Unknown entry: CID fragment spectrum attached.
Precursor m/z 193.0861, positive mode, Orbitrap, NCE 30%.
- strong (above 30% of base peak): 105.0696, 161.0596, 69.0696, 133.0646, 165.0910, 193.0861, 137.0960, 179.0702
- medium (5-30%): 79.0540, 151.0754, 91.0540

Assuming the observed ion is [M+H-2H2O]+, M is 193.0861 + 35.0139 = 228.1000 Da.
Mass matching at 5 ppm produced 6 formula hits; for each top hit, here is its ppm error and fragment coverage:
C11H16O5 +0.8 ppm, 100%
C9H18F2O2S +1.7 ppm, 26%
C8H17FO6 -4.2 ppm, 15%
C6H17ClN4O3 +4.5 ppm, 19%
The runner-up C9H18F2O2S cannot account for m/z 161.0596, which C11H16O5 explains as C10H9O2+.
The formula C11H16O5 best accounts for the observed fragments, at +0.8 ppm and RDBE 4.
MS2 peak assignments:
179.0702 C10H11O3+, loss of CH2
165.0910 C10H13O2+, loss of carbon monoxide (CO)
161.0596 C10H9O2+, loss of methanol (CH4O)
151.0754 C9H11O2+, loss of C2H2O
137.0960 C9H13O+, loss of C2O2
133.0646 C9H9O+, loss of C2H4O2
The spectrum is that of (7S,8R)-(-)-Chlamydospordiol, C11H16O5, SMILES COc1cc(=O)oc(C(C)C(C)O)c1CO.
Q: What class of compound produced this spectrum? Pyrans / Pyranones and derivatives
Usual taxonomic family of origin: Nectriaceae
